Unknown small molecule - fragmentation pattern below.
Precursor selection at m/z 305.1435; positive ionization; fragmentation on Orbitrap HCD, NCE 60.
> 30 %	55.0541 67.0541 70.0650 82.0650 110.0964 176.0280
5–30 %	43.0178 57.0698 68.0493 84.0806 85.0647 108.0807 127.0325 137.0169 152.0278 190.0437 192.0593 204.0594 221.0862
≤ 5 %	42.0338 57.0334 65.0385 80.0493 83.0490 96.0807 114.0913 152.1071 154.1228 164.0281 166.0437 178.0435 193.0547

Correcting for [M+H]+, the parent compound comes out at 305.1435 - 1.0073 = 304.1362 Da.
Against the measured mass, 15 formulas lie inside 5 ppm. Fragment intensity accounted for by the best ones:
C15H20N4OS +1.5 ppm, 100%
C12H21FN4O2S -2.3 ppm, 81%
C14H22ClFN2O2 +2.8 ppm, 97%
C13H25N2O2PS -4.0 ppm, 75%
Fragment-based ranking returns C15H20N4OS; error = +1.5 ppm, RDBE = 8.
MS2 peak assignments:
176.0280 C8H6N3S+, loss of C7H15NO
152.0278 C6H6N3S+, loss of C9H15NO
110.0964 C7H12N+, loss of C8H9N3OS
82.0650 C5H8N+, loss of C10H13N3OS
70.0650 C4H8N+, loss of C11H13N3OS; pyrrolinium (proline/pyrrolidine immonium)
67.0541 C5H7+, loss of C10H14N4OS
55.0541 C4H7+, loss of C11H14N4OS
Suggested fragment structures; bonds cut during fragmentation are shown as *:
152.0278 *Nc1nc2cnccc2s1
70.0650 *C1CCN(*)C1
Annotation: c1cc2sc(NC3CCN(C4CCOCC4)C3)nc2cn1, C15H20N4OS
